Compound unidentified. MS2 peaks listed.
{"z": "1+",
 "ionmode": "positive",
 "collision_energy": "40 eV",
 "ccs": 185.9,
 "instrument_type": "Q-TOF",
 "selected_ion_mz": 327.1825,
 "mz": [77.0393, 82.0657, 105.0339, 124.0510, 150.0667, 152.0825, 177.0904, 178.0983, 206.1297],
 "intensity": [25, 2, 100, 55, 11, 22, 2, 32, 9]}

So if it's [M+H]+, the molecule itself is 327.1825 - 1.0073 = 326.1752 Da.
Taking C18H22N4O2 from the 32 candidates at 10 ppm (+2.9 ppm error, RDBE 10).
Annotated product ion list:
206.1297 C11H16N3O+, loss of C7H7NO
178.0983 C9H12N3O+, loss of C9H11NO
152.0825 C7H10N3O+, loss of C11H13NO
150.0667 C7H8N3O+, loss of C11H15NO
124.0510 C5H6N3O+, loss of C13H17NO
105.0339 C7H5O+, loss of C11H18N4O; benzoyl
77.0393 C6H5+, loss of C12H18N4O2; phenyl
Interpreted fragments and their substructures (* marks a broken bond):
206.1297 *C1CCN(c2cncc(OCC)n2)CC1
105.0339 *C(=O)c1ccccc1
77.0393 *c1ccccc1
Best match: CCOc1cncc(N2CCC(NC(=O)c3ccccc3)CC2)n1 [C18H22N4O2]
